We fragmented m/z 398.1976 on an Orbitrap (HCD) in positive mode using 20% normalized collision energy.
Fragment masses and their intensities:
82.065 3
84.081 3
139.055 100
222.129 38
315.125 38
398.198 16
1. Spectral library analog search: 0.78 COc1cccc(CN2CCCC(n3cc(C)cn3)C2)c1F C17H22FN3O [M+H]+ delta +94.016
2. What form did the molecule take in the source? [M+H]+
3. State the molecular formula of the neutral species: C21H24FN5O2
4. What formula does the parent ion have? C21H25FN5O2+
5. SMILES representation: COc1ccc(CN2CCC(Oc3ncc(-c4cnn(C)c4)cn3)CC2)cc1F
